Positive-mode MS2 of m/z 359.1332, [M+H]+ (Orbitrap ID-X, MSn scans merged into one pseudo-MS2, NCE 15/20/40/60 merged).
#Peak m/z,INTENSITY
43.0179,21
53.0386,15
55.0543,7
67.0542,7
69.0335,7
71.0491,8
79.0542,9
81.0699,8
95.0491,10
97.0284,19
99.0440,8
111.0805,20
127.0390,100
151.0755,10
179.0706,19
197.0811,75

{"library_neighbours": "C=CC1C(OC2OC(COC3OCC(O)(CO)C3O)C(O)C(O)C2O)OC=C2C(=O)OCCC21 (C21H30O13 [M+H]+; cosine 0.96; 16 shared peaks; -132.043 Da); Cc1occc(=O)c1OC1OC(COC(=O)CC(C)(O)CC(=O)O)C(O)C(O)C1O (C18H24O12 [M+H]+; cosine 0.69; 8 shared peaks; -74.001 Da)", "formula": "C16H22O9", "fragments": "197.0811 C10H13O4+; 127.0390 C6H7O3+; 111.0805 C7H11O+; 97.0284 C5H5O2+; 43.0179 C2H3O+", "neutral_losses": "C6H10O5 (an anhydrohexose) to 197.0811", "rdbe": "6", "class": "Organooxygen compounds / Carbohydrates and carbohydrate conjugates", "np_class": "Terpenoids; Monoterpenoids", "smiles": "OC1C(CO)OC(OC2OC=C3C(=O)OCCC3C2C=C)C(O)C1O", "name": "Sweroside", "reported_from": "Swertia japonica, Lonicera japonica, Gentiana lutea and 73 more"}
